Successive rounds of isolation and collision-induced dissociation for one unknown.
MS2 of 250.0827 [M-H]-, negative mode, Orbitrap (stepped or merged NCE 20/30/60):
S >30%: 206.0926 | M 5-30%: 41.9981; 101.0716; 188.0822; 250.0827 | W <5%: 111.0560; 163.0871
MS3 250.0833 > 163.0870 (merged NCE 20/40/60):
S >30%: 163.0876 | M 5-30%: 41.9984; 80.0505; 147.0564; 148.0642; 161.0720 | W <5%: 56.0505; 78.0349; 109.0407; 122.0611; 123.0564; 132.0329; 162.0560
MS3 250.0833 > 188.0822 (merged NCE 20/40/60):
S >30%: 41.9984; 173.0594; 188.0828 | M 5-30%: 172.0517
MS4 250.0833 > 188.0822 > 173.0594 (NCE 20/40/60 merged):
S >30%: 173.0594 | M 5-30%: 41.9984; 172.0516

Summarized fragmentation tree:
C11H12N3O4- -(C2HNO3)-> C9H11N2O-
C11H12N3O4- -(CH2O3)-> C10H10N3O- -(CH3)-> C9H7N3O-
Which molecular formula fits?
C11H13N3O4
Annotation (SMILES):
n1cc(C(=O)O)ccc1C(=O)NC(C)(C)C(N)=O
